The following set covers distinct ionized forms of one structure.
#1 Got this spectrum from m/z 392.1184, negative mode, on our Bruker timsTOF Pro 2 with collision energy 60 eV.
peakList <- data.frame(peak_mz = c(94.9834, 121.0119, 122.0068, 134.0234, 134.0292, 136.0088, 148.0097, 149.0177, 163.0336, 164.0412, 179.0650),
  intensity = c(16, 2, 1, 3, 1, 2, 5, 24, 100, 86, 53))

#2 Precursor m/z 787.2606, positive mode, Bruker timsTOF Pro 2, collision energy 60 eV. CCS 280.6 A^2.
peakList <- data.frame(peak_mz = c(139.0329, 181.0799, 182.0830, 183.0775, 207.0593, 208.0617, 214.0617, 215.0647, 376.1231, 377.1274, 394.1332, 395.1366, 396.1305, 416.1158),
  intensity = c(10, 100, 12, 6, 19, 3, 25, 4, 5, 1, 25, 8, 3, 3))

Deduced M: 393.1257 from 392.1184 as [M-H]-; 393.1267 from 787.2606 as [2M+H]+.
FORMULA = C20H19N5O2S
FRAGMENTS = from the [M-H]- precursor, 179.0650 C9H11N2S-; 164.0412 C8H8N2S-; 163.0336 C8H7N2S-; 149.0177 C7H5N2S-; 148.0097 C7H4N2S-
SMILES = n1(C)nc(C(C)C)c2cc(C(=O)Nc3cccc(Oc4cccnn4)c3)sc21
